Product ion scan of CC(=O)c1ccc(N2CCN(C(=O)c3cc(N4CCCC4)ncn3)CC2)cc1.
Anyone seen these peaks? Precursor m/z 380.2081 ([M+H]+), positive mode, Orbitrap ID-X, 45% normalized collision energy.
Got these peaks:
strong (>30%): 219.124 [C11H15N4O+]
medium (5-30%): 108.044 121.076 337.166 [C19H21N4O2+] 362.197 [C21H24N5O+]
weak (<5%): 175.098 [C9H11N4+] 215.129 [C12H15N4+] 245.140 [C13H17N4O+]
